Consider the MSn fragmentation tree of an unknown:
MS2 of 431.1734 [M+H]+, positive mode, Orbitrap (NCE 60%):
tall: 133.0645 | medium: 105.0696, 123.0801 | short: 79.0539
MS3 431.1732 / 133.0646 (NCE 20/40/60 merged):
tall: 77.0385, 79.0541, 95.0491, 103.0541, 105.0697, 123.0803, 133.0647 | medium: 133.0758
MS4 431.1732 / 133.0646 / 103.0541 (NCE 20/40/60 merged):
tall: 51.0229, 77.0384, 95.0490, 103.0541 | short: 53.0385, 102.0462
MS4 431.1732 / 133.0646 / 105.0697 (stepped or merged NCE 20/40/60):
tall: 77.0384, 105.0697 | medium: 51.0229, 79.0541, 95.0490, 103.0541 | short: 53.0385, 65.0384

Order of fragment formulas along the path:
C23H28ClN2O4+, minus C14H19ClN2O3 gives C9H9O+, minus CH2O gives C8H7+
C23H28ClN2O4+, minus C14H19ClN2O3 gives C9H9O+, minus CO gives C8H9+
Which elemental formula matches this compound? C23H27ClN2O4
Translate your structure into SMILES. COc1cc(OC)c(NC(=O)C2CCCN(C(=O)c3cc(C)cc(C)c3)C2)cc1Cl
